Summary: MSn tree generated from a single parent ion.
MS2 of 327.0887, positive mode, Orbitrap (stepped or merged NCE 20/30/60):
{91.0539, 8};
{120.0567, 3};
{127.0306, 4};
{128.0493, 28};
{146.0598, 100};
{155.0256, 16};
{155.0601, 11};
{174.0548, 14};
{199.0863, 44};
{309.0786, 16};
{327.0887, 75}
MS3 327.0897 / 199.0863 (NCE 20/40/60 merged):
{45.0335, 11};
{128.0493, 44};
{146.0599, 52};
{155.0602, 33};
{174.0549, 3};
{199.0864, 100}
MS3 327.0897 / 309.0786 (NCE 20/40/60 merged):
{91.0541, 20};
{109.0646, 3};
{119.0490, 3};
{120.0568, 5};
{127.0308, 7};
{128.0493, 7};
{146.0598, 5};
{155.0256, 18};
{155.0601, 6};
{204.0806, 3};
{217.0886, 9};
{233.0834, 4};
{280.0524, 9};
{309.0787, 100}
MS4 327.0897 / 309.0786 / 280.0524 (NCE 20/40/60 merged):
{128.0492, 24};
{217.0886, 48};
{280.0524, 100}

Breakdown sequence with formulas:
C18H16ClN2O2+, minus C6H5ClO gives C12H11N2O+
C18H16ClN2O2+, minus H2O gives C18H14ClN2O+, minus CH3N gives C17H11ClNO+
ADDUCT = [M+H]+
FORMULA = C18H15ClN2O2
SMILES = Clc1ccc(OCCNC(=O)c2ccc3ccccc3n2)cc1
